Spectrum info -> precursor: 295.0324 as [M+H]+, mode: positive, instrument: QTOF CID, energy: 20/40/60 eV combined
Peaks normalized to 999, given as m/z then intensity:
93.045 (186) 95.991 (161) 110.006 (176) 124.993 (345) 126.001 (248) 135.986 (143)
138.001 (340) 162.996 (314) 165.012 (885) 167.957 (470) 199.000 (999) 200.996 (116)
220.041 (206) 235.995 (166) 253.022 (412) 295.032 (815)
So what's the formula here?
C11H10N4O2S2
Give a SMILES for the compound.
Cc1nc(CSc2nc3sccc3c(=O)n2C)no1
